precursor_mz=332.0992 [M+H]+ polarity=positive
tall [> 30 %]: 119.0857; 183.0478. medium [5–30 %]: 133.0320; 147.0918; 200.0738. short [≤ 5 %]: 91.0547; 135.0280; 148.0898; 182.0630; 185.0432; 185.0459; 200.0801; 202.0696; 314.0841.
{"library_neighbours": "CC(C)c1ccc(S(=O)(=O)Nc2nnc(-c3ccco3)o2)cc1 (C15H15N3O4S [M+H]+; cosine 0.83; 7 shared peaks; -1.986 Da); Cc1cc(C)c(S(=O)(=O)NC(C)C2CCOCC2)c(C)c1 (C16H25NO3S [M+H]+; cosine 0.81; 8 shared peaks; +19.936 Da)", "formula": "C14H21NO4S2", "smiles": "CCCc1ccc(S(=O)(=O)NC2(C)CCS(=O)(=O)C2)cc1", "instrument": "Bruker timsTOF Pro 2", "collision_energy": "20 eV", "ccs": "173.7"}
